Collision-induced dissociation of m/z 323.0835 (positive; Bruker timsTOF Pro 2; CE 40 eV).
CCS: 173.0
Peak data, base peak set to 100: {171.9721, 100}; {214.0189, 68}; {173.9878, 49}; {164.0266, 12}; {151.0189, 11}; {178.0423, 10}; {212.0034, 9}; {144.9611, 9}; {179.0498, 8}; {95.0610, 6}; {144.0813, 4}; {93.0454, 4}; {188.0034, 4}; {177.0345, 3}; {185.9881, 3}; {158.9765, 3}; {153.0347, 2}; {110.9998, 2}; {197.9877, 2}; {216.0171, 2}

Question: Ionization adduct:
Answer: [M+H]+
Question: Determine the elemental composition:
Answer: C15H16Cl2N4
Question: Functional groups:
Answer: secondary amine, aniline nitrogen, benzene ring, pyrrolidine, pyrimidine, aryl chloride
Question: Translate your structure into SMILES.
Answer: C1CN(c2ccc(Cl)cc2Cl)CC1NCc1cncnc1
